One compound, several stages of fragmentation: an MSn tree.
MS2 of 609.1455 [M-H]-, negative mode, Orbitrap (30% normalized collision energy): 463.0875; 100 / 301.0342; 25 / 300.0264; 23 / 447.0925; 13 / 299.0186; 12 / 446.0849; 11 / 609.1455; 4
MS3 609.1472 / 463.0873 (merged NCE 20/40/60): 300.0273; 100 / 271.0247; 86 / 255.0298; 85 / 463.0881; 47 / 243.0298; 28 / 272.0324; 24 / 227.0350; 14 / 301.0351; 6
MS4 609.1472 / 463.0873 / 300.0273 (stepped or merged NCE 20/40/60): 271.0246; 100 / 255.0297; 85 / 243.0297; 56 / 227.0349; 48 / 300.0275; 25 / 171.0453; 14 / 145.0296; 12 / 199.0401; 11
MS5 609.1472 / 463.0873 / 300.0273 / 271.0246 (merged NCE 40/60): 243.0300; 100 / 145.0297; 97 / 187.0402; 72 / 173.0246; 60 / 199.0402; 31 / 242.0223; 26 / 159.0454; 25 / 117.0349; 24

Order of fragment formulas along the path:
C27H29O16-, minus C6H10O4 gives C21H19O12-, minus C6H11O5 gives C15H8O7-, minus CHO gives C14H7O6-
{"formula": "C27H30O16", "class": "Flavonoids", "np_class": "Shikimates and Phenylpropanoids / Flavonoids / Flavonols", "smiles": "CC1OC(Oc2cc(O)c3c(=O)c(OC4OC(CO)C(O)C(O)C4O)c(-c4ccc(O)cc4)oc3c2O)C(O)C(O)C1O", "name": "Sinocrassoside C1"}
